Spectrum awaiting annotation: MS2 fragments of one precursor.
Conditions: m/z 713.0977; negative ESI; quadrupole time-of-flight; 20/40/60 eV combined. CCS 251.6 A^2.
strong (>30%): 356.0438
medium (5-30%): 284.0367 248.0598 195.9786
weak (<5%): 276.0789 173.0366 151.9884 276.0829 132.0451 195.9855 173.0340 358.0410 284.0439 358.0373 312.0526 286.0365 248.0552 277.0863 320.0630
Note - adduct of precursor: [2M-H]-. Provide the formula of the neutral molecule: C17H12ClN3O4. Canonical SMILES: c1(Cl)ccc(C(=O)O)cc1NC(=O)c1nn(C)c(=O)c2ccccc12. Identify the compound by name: 4-chloro-3-(3-methyl-4-oxo-3,4-dihydrophthalazine-1-amido)benzoic acid.
